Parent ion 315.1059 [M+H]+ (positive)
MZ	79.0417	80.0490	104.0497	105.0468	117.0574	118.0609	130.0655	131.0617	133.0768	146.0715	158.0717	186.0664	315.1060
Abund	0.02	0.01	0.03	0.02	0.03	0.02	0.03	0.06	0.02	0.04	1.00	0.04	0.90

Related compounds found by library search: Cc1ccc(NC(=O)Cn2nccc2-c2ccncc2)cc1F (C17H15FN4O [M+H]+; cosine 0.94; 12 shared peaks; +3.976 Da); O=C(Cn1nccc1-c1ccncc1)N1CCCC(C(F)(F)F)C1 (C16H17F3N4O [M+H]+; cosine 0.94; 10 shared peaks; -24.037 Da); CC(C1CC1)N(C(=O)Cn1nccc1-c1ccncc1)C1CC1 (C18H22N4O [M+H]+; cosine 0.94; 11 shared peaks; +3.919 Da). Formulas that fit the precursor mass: C16H12F2N4O (+2.2 ppm), C8H19FN6O2S2 (-2.8 ppm), C19H11FN4 (+5.9 ppm), C9H17F2N4O4P (+9.8 ppm); 55 CHNOPSFCl formulas within 10 ppm. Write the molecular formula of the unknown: C16H12F2N4O. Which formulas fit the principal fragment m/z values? 186.0664 C10H8N3O+; 158.0717 C9H8N3+; 146.0715 C8H8N3+. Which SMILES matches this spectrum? n1ccc(-c2ccncc2)n1CC(=O)Nc1ccc(F)c(F)c1. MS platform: Bruker timsTOF Pro 2. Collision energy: stepped 20/40/60 eV. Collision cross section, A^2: 181.1.
